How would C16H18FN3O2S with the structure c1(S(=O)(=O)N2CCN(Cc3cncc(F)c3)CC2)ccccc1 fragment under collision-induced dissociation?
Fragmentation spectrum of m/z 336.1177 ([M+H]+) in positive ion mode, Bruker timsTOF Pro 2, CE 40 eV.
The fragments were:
<peaks>
  83.0297 (I=0.032)
  83.0609 (I=0.120)
  84.0682 (I=0.047)
  92.0500 (I=0.024)
  110.0403 (I=0.379)
  112.0560 (I=0.485)
  124.0558 (I=0.040)
  139.0668 (I=0.069)
  153.0825 (I=1.000)
</peaks>
